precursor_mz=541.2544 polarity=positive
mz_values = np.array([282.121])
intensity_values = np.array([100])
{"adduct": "[2M+Na]+", "formula": "C14H17N3O2", "precursor_ion": "C28H34N6NaO4+", "instrument": "Bruker timsTOF Pro 2", "collision_energy": "40 eV", "ccs": "236.1"}
